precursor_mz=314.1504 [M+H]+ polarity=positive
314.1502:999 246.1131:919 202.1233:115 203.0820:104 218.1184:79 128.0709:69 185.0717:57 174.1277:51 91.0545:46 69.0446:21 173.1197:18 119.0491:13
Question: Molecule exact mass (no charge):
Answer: 313.1426
Question: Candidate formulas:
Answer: C10H25ClN5O2P (-1.0 ppm), C12H22F3N3OS (-1.4 ppm), C17H19N3O3 (+1.5 ppm), C14H23ClF3NO (+3.5 ppm); 34 CHNOPSFCl formulas within 10 ppm
Question: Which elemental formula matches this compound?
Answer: C17H19N3O3
Question: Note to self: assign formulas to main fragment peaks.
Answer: 246.1131 C14H16NO3+, 218.1184 C13H16NO2+, 202.1233 C13H16NO+, 185.0717 C11H9N2O+, 128.0709 C6H10NO2+
Question: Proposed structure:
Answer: O=C(O)C1CCCCN1C(=O)c1ccc(Cn2ccnc2)cc1
Question: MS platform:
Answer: Bruker timsTOF Pro 2
Question: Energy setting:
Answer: 20 eV
Question: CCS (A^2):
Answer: 184.8
